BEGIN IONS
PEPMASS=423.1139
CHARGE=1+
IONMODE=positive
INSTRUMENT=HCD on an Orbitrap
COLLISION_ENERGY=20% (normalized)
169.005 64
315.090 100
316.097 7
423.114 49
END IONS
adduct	[M+H]+
candidate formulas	C20H23ClN2O4S (-0.2 ppm), C16H26Cl2F2O6 (-2.0 ppm), C21H24ClFN2S2 (+3.0 ppm), C18H28ClO5PS (-4.1 ppm), C24H15ClN6 (+4.6 ppm); 123 CHNOPSFCl formulas within 5 ppm
formula	C20H23ClN2O4S
fragments	315.090 C17H16ClN2O2+; 169.005 C8H6ClO2+
smiles	CCCS(=O)(=O)N1CCCc2cc(NC(=O)c3cc(Cl)ccc3OC)ccc21
